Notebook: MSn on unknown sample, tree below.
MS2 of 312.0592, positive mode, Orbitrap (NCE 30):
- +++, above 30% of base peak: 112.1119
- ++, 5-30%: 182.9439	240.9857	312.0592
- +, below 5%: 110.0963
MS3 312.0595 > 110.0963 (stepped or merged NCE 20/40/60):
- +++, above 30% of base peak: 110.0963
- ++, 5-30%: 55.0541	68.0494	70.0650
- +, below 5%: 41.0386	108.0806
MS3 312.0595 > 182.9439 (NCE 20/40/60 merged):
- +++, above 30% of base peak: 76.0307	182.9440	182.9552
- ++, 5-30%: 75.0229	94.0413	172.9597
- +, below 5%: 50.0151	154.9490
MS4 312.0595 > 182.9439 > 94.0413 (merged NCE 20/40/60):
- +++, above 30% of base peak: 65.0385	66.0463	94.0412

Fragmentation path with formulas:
C14H19BrNO2+ -(C7H7BrO2)-> C7H12N+
C14H19BrNO2+ -(C7H15NO)-> C7H4BrO+
Adduct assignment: [M+H]+
Determine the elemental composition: C14H18BrNO2
Any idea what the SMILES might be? CC(CN1CCCC1)OC(=O)c1ccc(Br)cc1
